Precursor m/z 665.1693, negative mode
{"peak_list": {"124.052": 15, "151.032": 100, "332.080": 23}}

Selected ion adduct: [2M-H]-. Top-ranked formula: C16H16ClN3O3. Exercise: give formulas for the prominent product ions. 332.080 C16H15ClN3O3-; 151.032 C9H8Cl-; 124.052 C5H6N3O-. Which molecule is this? (3S,4R)-4-(4-chlorophenyl)-1-(1-methyl-1H-pyrazole-4-carbonyl)pyrrolidine-3-carboxylic acid. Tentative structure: c1nn(C)cc1C(=O)N1CC(C(=O)O)C(c2ccc(Cl)cc2)C1. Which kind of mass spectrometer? Bruker timsTOF Pro 2. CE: 60 eV. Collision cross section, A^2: 250.1.
